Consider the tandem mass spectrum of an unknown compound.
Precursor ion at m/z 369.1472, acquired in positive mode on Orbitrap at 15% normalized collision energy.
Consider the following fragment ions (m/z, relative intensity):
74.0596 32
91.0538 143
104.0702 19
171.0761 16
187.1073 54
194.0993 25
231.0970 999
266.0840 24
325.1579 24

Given [M+H]+, one obtains M = 369.1472 - 1.0073 = 368.1399 Da.
Note: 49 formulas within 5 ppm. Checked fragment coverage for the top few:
C15H26F2N2O2S2 -1.2 ppm, 100%
C17H24N2O5S -1.8 ppm, 100%
C15H18F2N6O3 -2.5 ppm, 98%
Both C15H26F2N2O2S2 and C17H24N2O5S rationalize the MS/MS pattern to the same extent, and the correct formula is C17H24N2O5S (-1.8 ppm, RDBE 7).
Peak-by-peak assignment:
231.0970 C9H15N2O5+, loss of C8H10S
187.1073 C8H15N2O3+, loss of C9H10O2S
91.0538 C7H7+, loss of C10H18N2O5S; benzyl/tropylium
74.0596 C3H8NO+, loss of C14H17NO4S
Interpreted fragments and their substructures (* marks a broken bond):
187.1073 *CCC(N*)C(=O)NC(C)C(=O)OC
91.0538 *Cc1ccccc1
It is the C17H24N2O5S compound drawn as COC(=O)C(C)NC(=O)C(CCSC)NC(=O)OCc1ccccc1.
